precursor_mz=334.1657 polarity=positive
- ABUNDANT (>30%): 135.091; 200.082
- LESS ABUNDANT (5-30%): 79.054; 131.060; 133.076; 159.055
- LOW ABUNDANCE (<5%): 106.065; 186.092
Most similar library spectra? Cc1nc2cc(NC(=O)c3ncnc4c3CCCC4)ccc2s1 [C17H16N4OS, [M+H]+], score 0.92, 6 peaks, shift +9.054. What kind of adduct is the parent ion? [M+H]+. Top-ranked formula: C19H19N5O. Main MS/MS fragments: 200.082 C11H10N3O+, 159.055 C9H7N2O+, 135.091 C8H11N2+, 133.076 C8H9N2+, 131.060 C8H7N2+, 79.054 C6H7+. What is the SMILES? c1(-n2nc(C)cc2NC(=O)c2ncnc3c2CCCC3)ccccc1. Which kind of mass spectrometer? Orbitrap ID-X. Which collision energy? 60% (normalized).
